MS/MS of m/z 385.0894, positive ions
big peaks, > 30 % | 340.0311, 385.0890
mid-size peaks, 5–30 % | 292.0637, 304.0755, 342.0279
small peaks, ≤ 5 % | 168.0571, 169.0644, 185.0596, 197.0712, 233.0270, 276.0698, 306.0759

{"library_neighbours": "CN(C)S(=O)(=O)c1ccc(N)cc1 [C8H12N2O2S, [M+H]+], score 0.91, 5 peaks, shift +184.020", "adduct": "[M+H]+", "candidate_formulas": "C16H20N2O5S2 (+2.0 ppm), C13H25Cl2F2O4P (-3.7 ppm), C11H13ClF4N8O (-4.1 ppm), C21H20O3S2 (-8.5 ppm); 193 CHNOPSFCl formulas within 10 ppm", "formula": "C16H20N2O5S2", "precursor_ion": "C16H21N2O5S2+", "neutral_losses": "C2H7N (dimethylamine or ethylamine) to 340.0311", "rdbe": "8", "groups": "sulfonamide, benzene ring", "smiles": "CN(C)S(=O)(=O)c1ccc(Oc2ccc(S(=O)(=O)N(C)C)cc2)cc1", "instrument": "Bruker timsTOF Pro 2", "collision_energy": "20 eV", "ccs": "198.7"}
